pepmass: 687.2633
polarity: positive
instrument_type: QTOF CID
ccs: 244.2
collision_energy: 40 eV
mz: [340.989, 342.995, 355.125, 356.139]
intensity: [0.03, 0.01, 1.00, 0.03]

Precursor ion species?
[2M+Na]+
Neutral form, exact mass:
332.1372
Composition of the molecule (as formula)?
C17H20N2O5
